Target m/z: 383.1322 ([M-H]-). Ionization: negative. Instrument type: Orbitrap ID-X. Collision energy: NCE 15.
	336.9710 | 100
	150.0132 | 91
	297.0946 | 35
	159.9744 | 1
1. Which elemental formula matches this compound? C22H24O4S
2. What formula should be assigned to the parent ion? C22H23O4S-
